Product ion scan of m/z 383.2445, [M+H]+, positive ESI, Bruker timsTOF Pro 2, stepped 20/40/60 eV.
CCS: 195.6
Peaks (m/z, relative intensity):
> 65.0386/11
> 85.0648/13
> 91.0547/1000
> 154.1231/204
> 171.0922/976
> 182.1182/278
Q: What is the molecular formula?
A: C22H30N4O2
Q: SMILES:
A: CN(Cc1cnn(Cc2ccccc2)c1)C(=O)C1CCCN1C(=O)C(C)(C)C
